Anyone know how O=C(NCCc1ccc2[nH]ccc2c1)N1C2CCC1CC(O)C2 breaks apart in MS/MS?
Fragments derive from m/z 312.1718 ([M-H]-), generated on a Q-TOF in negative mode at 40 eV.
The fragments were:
30-100%	129.058,130.066,185.072,312.172
5-30%	142.065,159.094,268.146
CCS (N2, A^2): 171.6
